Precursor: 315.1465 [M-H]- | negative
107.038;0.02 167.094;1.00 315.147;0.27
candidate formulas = C16H20N4O3 (+0.7 ppm), C12H25FO8 (+1.4 ppm), C11H21ClN8O (+3.5 ppm), C10H25ClN4O5 (+7.7 ppm); 38 CHNOPSFCl formulas within 10 ppm
formula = C16H20N4O3
precursor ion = C16H19N4O3-
smiles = COc1ccccc1CC(=O)NC1CCOC1c1nc(C)n[nH]1
instrument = Bruker timsTOF Pro 2
collision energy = stepped 20/40/60 eV
ccs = 179.9
